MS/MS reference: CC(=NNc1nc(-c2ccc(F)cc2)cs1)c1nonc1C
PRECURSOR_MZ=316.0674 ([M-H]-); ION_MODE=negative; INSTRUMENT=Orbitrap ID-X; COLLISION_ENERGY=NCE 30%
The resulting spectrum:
| m/z | rel. int. |
|---|---|
| 275.0390 | 45 |
| 259.0441 | 29 |
| 245.0410 | 5 |
| 232.0333 | 5 |
| 192.0148 | 100 |
| 191.0071 | 2 |
| 178.0119 | 2 |
| 70.9828 | 3 |
| 41.9980 | 41 |
